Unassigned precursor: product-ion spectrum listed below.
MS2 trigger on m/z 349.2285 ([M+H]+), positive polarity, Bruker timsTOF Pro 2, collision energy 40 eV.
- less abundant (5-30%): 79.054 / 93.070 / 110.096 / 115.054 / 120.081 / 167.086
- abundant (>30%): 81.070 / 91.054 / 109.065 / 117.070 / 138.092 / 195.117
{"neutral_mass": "348.2202", "precursor_ion": "C23H29N2O+", "fragments": "195.117 C15H15+; 138.092 C8H12NO+; 117.070 C9H9+; 110.096 C7H12N+; 109.065 C7H9O+; 91.054 C7H7+; 81.070 C6H9+; 79.054 C6H7+", "diagnostic_ions": "91.054 = benzyl/tropylium", "formula": "C23H28N2O", "rdbe": "11", "groups": "amide, secondary amine, benzene ring, piperidine", "smiles": "CC(NC(=O)C1CC12CCNCC2)C(c1ccccc1)c1ccccc1", "name": "N-(1,1-diphenylpropan-2-yl)-6-azaspiro[2.5]octane-1-carboxamide"}
